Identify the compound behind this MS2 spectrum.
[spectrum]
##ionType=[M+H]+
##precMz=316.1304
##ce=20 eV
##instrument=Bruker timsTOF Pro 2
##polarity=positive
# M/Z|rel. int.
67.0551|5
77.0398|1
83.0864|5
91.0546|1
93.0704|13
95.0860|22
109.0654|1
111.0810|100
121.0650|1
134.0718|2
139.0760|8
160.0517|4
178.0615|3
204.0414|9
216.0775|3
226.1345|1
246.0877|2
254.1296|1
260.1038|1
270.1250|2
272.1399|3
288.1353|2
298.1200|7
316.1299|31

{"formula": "C16H17N3O4", "smiles": "CC1(C(=O)Nc2cccc(-c3noc(=O)[nH]3)c2)CC2CCC1O2"}
